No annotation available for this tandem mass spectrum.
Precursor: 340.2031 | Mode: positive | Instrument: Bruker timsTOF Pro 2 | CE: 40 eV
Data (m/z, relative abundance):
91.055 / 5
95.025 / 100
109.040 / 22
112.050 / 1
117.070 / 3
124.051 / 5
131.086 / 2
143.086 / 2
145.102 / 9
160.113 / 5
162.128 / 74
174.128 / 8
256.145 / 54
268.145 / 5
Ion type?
[M+H]+
State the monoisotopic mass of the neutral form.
339.1947
Loss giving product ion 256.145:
C5H8O
List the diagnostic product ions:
91.055 = benzyl/tropylium
Which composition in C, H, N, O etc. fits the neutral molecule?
C20H25N3O2
Inferred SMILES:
O=C(c1ccnn1C1CCOCC1)N1CCC(Cc2ccccc2)C1
